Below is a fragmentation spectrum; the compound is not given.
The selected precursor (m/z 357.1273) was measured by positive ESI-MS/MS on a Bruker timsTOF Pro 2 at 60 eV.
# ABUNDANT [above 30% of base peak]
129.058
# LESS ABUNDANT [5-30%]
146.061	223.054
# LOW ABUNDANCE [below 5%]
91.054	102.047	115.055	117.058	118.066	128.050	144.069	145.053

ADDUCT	[M+H]+
FORMULA	C19H20N2O3S
SMILES	Cc1ccc(C(CO)N(C)S(=O)(=O)c2cccc3cnccc23)cc1
